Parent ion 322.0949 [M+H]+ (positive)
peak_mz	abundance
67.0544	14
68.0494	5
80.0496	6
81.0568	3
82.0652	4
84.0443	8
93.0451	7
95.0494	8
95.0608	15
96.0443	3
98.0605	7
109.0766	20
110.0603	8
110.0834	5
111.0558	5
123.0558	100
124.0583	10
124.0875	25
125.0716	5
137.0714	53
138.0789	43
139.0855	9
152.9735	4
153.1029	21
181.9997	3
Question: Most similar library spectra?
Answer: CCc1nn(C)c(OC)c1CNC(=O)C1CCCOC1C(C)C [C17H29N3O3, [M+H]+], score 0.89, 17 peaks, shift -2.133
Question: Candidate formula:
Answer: C11H14F3N5OS
Question: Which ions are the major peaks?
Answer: 153.1029 C8H13N2O+; 137.0714 C7H9N2O+; 123.0558 C6H7N2O+; 109.0766 C6H9N2+; 95.0608 C5H7N2+
Question: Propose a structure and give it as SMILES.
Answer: CCc1nn(C)c(OC)c1CNc1nnc(C(F)(F)F)s1
Question: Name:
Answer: N-[(3-ethyl-5-methoxy-1-methyl-1H-pyrazol-4-yl)methyl]-5-(trifluoromethyl)-1,3,4-thiadiazol-2-amine
Question: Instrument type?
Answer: Bruker timsTOF Pro 2
Question: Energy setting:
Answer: 60 eV
Question: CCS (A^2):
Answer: 169.0
